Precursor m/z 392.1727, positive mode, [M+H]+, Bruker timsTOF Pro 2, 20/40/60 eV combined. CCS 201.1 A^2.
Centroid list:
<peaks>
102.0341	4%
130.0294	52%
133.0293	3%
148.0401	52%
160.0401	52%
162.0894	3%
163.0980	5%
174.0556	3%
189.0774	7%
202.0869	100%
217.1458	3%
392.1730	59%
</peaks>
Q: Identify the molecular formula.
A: C21H21N5O3
Q: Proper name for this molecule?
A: N-{1,3-dimethyl-1H-pyrazolo[3,4-b]pyridin-5-yl}-2-(1,3-dioxo-2,3-dihydro-1H-isoindol-2-yl)-3-methylbutanamide
Q: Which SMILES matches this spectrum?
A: Cc1nn(C)c2ncc(NC(=O)C(C(C)C)N3C(=O)c4ccccc4C3=O)cc12
